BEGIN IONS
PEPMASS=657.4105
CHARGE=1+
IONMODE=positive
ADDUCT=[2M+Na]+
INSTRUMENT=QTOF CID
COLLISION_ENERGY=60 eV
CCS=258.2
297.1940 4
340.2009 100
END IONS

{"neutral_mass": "317.2103", "formula": "C18H27N3O2", "fragments": "297.1940 C17H26N2NaO+", "smiles": "Cc1cccc(C(C)(C)CNC(=O)C2CCCN(C(N)=O)C2)c1"}
